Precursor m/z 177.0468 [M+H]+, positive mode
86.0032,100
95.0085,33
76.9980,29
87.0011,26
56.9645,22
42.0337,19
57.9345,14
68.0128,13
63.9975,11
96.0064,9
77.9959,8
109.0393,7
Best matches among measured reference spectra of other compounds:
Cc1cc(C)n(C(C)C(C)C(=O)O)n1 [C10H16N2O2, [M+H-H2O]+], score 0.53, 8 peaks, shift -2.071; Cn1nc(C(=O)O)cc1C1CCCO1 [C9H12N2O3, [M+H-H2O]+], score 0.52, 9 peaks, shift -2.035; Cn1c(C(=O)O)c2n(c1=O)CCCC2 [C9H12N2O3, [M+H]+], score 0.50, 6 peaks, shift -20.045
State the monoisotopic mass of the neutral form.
176.0397
Formulas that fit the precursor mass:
C6H6F2N2O2 (-1.2 ppm), C11H9Cl (+1.4 ppm), C7H10FO2P (-4.1 ppm)
Formula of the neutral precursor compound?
C6H6F2N2O2
Unsaturation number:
4
Instrument:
Orbitrap ID-X
Collision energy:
NCE 60%
